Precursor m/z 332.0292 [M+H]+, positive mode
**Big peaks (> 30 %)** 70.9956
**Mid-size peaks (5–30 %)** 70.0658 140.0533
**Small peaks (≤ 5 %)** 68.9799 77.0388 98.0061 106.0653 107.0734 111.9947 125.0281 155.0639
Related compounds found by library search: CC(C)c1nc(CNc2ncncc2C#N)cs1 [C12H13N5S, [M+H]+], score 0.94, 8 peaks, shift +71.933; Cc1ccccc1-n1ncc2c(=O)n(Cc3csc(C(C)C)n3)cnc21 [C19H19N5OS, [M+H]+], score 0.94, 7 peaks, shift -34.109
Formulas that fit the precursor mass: C12H11ClF5NS (-0.5 ppm), C12H14ClN3O2S2 (+1.0 ppm), C16H11FNO2PS (-3.9 ppm), C11H13Cl2F2NO4 (+8.9 ppm); 98 CHNOPSFCl formulas within 10 ppm
What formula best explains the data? C12H14ClN3O2S2
Single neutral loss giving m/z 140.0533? C5H5ClN2O2S
From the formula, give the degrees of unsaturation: 7
What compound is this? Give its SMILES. CC(C)c1nc(CNS(=O)(=O)c2cncc(Cl)c2)cs1
Instrument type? Bruker timsTOF Pro 2
CE: 60 eV
Collision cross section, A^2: 174.5
